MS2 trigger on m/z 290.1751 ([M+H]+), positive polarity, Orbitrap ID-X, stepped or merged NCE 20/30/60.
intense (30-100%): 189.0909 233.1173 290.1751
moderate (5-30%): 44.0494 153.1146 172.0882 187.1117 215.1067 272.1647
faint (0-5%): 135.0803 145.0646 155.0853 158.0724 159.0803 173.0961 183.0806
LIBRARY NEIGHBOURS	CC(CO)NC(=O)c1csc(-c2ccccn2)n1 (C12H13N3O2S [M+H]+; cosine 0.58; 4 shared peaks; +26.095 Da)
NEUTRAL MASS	289.1678
FORMULA	C17H23NO3
NP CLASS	Alkaloids; Tyrosine alkaloids
GROUPS	alcohol; methoxy; tertiary amine; benzene ring
SMILES	COc1ccc2c3c1OC1CC(O)CCC31CCN(C)C2
NAME	Lycoramine
MAIN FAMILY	Amaryllidaceae
